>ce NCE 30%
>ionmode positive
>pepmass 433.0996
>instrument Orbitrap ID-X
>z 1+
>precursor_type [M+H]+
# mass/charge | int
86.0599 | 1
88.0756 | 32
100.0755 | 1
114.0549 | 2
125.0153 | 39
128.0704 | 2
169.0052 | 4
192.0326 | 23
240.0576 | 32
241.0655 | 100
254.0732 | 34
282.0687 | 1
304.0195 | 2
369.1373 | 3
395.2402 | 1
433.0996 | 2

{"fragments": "240.0576 C15H11ClN+; 192.0326 C6H10NO4S+; 125.0153 C7H6Cl+; 88.0756 C4H10NO+", "formula": "C21H21ClN2O4S", "smiles": "O=C(CS(=O)(=O)c1cn(Cc2ccc(Cl)cc2)c2ccccc12)N1CCOCC1"}
